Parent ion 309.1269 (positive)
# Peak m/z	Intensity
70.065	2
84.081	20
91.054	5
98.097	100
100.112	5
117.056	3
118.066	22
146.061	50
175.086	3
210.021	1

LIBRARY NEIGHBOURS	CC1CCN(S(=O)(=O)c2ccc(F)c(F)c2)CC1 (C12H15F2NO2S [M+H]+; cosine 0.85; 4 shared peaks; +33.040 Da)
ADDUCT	[M+H]+
NEUTRAL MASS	308.1195
CANDIDATE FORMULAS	C15H20N2O3S (+0.5 ppm), C12H19ClF2N4O (-6.2 ppm), C11H20N2O8 (-7.6 ppm), C13H19F3N2OS (+8.5 ppm); 43 CHNOPSFCl formulas within 10 ppm
FORMULA	C15H20N2O3S
FRAGMENTS	146.061 C9H8NO+, 118.066 C8H8N+, 98.097 C6H12N+, 91.054 C7H7+, 84.081 C5H10N+
SMILES	CC1CCN(S(=O)(=O)c2ccc3c(c2)C(=O)NCC3)CC1
INSTRUMENT	Bruker timsTOF Pro 2
COLLISION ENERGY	40 eV
CCS	171.7
